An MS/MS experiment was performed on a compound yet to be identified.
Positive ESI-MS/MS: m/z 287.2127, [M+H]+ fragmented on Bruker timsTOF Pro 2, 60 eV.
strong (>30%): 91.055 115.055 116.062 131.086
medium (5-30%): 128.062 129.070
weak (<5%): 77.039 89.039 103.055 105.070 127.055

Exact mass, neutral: 286.2045
Ion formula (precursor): C18H27N2O+
Assign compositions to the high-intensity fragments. 131.086 C10H11+, 129.070 C10H9+, 116.062 C9H8+, 115.055 C9H7+, 91.055 C7H7+
What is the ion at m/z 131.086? C10H11+
Which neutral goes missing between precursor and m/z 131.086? C8H16N2O
Predicted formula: C18H26N2O
Rings/DBs: 7
Q: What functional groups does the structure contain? amide, tertiary amine, benzene ring
Canonical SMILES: Cc1cccc(C2(C(=O)NCC(C3CC3)N(C)C)CC2)c1
